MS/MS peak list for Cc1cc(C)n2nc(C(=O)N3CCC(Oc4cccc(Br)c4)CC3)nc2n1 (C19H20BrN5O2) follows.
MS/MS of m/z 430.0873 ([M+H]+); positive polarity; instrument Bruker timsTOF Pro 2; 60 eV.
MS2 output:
SMALL [below 5%]: 93.0451, 110.0606 [C6H8NO+], 131.0496 [C9H7O+], 132.0568 [C7H6N3+], 145.0651 [C10H9O+], 148.0754, 149.0822 [C7H9N4+], 154.9496 [C6H4Br+], 184.9597 [C7H6BrO+], 218.1039 [C10H12N5O+] | MEDIUM [5-30%]: 107.0609, 120.0559, 162.0905, 193.0727 | LARGE [above 30% of base peak]: 175.0617 [C8H7N4O+]
